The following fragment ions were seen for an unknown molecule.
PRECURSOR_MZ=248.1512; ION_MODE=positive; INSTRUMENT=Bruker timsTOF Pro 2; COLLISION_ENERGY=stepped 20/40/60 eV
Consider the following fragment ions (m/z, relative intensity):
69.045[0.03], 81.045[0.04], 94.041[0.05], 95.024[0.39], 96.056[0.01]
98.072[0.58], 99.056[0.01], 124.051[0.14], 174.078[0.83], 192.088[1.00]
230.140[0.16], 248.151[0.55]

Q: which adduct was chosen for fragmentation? [M+H]+
Neutral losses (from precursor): H2O (water) to 230.140
Candidate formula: C12H17N5O
Give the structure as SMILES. CCC(C)n1nc(NC(=O)c2cn[nH]c2)cc1C
